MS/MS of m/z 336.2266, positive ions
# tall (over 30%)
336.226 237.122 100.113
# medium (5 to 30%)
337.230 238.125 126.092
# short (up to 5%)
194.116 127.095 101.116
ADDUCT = [M+H]+
FORMULA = C16H28F3N3O
PRECURSOR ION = C16H29F3N3O+
FRAGMENTS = 237.122 C10H16F3N2O+, 126.092 C7H12NO+, 100.113 C6H14N+
SMILES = CC1CCCN(C(=O)NCCC2CCN(CC(F)(F)F)CC2)C1
NAME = 3-methyl-N-{2-[1-(2,2,2-trifluoroethyl)piperidin-4-yl]ethyl}piperidine-1-carboxamide
INSTRUMENT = Bruker timsTOF Pro 2
COLLISION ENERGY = 20 eV
CCS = 171.6
